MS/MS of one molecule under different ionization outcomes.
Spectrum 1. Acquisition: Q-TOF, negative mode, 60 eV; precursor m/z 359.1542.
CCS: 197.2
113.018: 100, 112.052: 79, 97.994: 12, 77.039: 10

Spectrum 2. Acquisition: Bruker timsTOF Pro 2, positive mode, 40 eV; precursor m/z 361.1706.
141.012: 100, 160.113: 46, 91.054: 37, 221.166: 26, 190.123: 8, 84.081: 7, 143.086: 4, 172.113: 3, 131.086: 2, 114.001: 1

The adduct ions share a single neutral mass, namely 360.1615 from 359.1542 as [M-H]-, 360.1633 from 361.1706 as [M+H]+.
{"formula": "C18H24N4O2S", "fragments": "from the [M-H]- precursor, 113.018 C4H5N2S-; 97.994 C3H2N2S-; 77.039 C6H5-", "smiles": "N1(Cc2ccccc2)CCC(O)(CN(C)C(=O)Nc2ncc(C)s2)C1", "name": "3-[(1-benzyl-3-hydroxypyrrolidin-3-yl)methyl]-3-methyl-1-(5-methyl-1,3-thiazol-2-yl)urea"}
